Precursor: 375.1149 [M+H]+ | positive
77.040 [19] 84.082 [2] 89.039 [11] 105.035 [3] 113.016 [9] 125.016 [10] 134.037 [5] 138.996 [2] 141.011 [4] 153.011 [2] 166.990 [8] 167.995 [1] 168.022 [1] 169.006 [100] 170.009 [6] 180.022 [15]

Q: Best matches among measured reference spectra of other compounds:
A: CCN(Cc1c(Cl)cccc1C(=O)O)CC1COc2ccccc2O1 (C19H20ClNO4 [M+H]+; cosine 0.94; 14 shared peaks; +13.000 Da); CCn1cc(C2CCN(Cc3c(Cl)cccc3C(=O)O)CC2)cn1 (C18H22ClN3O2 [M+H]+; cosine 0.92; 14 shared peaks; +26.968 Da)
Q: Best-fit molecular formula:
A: C16H23ClN2O4S
Q: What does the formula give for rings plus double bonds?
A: 6
Q: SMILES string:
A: CCCS(=O)(=O)NC1CCN(Cc2c(Cl)cccc2C(=O)O)CC1
Q: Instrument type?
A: Bruker timsTOF Pro 2
Q: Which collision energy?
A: 60 eV
Q: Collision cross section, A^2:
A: 185.4
